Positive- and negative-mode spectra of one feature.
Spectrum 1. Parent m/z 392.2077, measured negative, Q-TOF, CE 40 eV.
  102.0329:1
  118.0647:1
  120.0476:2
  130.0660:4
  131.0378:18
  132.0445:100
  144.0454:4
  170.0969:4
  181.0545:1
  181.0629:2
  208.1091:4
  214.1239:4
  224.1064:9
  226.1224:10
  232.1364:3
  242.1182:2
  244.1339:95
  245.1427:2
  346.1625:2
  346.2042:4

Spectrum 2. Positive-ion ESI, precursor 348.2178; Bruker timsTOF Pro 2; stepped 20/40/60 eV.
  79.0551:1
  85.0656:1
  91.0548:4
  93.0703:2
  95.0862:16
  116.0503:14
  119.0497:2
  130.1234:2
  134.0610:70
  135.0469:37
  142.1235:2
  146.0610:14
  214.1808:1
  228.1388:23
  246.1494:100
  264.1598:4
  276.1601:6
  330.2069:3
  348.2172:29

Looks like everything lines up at 347.2095 from 392.2077 as [M+HCOO]-; 347.2105 from 348.2178 as [M+H]+ neutral.
{"formula": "C20H29NO4", "fragments": "from the [M+H]+ precursor, 246.1494 C15H20NO2+, 228.1388 C15H18NO+, 134.0610 C8H8NO+, 116.0503 C8H6N+, 95.0862 C7H11+", "smiles": "C1CC(O)CC(CNC(=O)c2ccccc2COC2CCOCC2)C1"}
